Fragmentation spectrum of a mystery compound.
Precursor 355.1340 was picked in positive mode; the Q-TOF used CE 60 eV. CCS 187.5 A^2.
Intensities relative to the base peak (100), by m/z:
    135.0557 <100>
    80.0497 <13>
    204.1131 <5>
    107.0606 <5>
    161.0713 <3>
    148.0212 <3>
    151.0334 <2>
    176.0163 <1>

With [M+H]+ as the ion type, we get M = 355.1340 - 1.0073 = 354.1267.
formula_candidates=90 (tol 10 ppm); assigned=C17H18N6OS; error=+1.3 ppm; rdbe=12
Fragment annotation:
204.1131 C11H14N3O+, loss of C6H5N3S
161.0713 C9H9N2O+, loss of C8H10N4S
135.0557 C7H7N2O+, loss of C10H12N4S
107.0606 C6H7N2+, loss of C11H12N4OS
80.0497 C5H6N+, loss of C12H13N5OS
It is 1-{4H,5H,6H-pyrrolo[1,2-b]pyrazole-3-carbonyl}-4-{thieno[2,3-d]pyrimidin-4-yl}piperazine, C17H18N6OS; SMILES string O=C(c1cnn2c1CCC2)N1CCN(c2ncnc3sccc23)CC1.
